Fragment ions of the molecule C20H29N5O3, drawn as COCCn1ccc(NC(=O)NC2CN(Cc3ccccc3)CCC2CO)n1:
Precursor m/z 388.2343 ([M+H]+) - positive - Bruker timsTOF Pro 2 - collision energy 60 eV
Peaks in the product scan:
strong (>30%): 136.0511 [C6H6N3O+] 91.0546 [C7H7+]
medium (5-30%): 168.0774 [C7H10N3O2+] 110.0355 [C4H4N3O+] 81.0456 [C4H5N2+]
weak (<5%): 204.1389 [C13H18NO+] 118.0405 [C6H4N3+] 110.0718 [C5H8N3+] 108.0561 [C5H6N3+]
Ion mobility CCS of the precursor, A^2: 198.5
